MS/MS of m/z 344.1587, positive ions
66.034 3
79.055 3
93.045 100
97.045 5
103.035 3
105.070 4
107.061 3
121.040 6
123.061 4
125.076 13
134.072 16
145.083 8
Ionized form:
[M+H]+
Provide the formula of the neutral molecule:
C16H20F3N3O2
Which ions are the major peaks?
145.083 C8H11F2+, 134.072 C7H8N3+, 125.076 C8H10F+, 123.061 C8H8F+, 121.040 C6H5N2O+, 105.070 C8H9+, 97.045 C6H6F+, 93.045 C5H5N2+
Q: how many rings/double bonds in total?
7
Compound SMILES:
C(=O)(CC1CCC(C(F)(F)F)CC1)Nc1cccc(C(=O)NC)n1
Instrument:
Bruker timsTOF Pro 2
CE:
60 eV
CCS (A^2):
183.2
